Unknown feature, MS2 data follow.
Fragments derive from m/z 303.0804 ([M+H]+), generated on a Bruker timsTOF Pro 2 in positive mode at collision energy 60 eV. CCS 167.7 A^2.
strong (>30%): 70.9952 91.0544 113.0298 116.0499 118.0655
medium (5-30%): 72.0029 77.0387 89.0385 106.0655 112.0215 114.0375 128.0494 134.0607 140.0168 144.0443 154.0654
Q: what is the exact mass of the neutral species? 302.0725. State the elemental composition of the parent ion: C15H15N2O3S+. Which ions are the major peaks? 128.0494 C9H6N+; 118.0655 C8H8N+; 116.0499 C8H6N+; 114.0375 C5H8NS+; 113.0298 C5H7NS+; 112.0215 C5H6NS+; 106.0655 C7H8N+; 91.0544 C7H7+. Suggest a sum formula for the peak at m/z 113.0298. C5H7NS+. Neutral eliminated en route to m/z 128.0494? C6H9NO3S. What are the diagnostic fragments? 91.0544 = benzyl/tropylium, 77.0387 = phenyl. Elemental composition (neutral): C15H14N2O3S. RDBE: 10. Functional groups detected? carboxylic acid, amide, benzene ring, thiazole. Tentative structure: c12ccccc1N(C(=O)c1sc(C)nc1C)CC2C(=O)O. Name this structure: 1-(2,4-dimethyl-1,3-thiazole-5-carbonyl)-2,3-dihydro-1H-indole-3-carboxylic acid.
